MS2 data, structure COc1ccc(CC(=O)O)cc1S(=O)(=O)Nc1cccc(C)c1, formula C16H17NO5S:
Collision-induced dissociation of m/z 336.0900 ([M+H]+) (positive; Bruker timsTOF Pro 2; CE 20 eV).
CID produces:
Ion m/z = 107.0733 170.0280 121.0663 122.0606 106.0651 135.0431 165.0569 137.0676 106.0714 119.0502
Relative = 100 21 17 16 13 3 3 3 2 2
label = [C7H9N+] [C7H8NO2S+] [C8H9O+] - [C7H8N+] [C8H7O2+] - - - [C8H7O+]
CCS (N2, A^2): 177.5
